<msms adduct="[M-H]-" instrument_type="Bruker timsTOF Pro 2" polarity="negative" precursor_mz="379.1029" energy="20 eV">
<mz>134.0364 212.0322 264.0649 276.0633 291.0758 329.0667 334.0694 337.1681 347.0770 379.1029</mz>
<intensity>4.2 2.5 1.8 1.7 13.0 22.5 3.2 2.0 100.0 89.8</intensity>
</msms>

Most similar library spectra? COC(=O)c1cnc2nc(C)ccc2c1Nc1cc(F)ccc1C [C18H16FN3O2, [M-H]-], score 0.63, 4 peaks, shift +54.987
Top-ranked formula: C17H15F3N4O3
Assign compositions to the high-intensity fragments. 347.0770 C16H10F3N4O2-; 329.0667 C16H8F3N4O-; 134.0364 C6H4N3O-
Structure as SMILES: COCC(NC(=O)c1ccc2n[nH]c(=O)n2c1)c1cccc(C(F)(F)F)c1
Identify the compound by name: N-{2-methoxy-1-[3-(trifluoromethyl)phenyl]ethyl}-3-oxo-2H,3H-[1,2,4]triazolo[4,3-a]pyridine-6-carboxamide
